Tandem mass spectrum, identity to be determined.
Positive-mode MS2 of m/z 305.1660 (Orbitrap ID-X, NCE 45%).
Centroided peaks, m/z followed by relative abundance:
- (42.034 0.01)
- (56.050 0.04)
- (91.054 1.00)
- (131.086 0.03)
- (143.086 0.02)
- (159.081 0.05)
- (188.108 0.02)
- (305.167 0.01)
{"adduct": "[M+H]+", "formula": "C20H20N2O", "smiles": "C1CN(Cc2ccccc2)CCC12OC(C#N)c1ccccc12"}
